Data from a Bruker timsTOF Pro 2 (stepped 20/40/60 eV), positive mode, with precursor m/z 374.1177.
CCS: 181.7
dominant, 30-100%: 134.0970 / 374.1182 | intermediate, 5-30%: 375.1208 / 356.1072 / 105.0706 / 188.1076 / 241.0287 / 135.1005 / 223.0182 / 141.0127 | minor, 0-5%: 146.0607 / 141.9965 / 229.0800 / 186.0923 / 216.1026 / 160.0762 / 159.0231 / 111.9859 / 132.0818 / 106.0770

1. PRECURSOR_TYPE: [M+H]+
2. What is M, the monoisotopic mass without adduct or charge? 373.1096
3. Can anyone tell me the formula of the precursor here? C18H20N3O4S+
4. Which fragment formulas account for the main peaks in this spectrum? 356.1072 C18H18N3O3S+, 134.0970 C9H12N+, 105.0706 C8H9+
5. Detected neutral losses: H2O (water) to 356.1072
6. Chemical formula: C18H19N3O4S
7. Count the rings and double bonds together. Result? 11
8. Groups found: carboxylic acid; amide; lactam; benzene ring; thiazole
9. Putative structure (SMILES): Cc1cccc(N2CC(C(=O)NCc3nc(C(=O)O)cs3)CC2=O)c1C
